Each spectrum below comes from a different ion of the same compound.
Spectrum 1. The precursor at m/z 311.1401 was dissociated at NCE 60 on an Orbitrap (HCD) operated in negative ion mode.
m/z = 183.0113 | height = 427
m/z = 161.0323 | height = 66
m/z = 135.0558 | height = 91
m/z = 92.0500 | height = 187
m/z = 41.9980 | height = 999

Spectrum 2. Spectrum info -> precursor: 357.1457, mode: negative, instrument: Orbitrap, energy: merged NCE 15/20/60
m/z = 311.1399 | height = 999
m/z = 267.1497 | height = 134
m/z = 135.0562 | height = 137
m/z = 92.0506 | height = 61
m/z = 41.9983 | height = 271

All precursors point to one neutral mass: 312.1474 from 311.1401 as [M-H]-, 312.1475 from 357.1457 as [M+HCOO]-.
Q: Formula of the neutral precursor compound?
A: C18H20N2O3
Q: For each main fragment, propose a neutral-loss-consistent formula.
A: from the [M+HCOO]- precursor, 311.1399 C18H19N2O3-; 267.1497 C17H19N2O-; 135.0562 C7H7N2O-; 92.0506 C6H6N-; 41.9983 CNO-
Q: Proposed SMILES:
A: Cc1ncc(C(=O)O)cc1C(=O)NCc1ccc(C(C)C)cc1
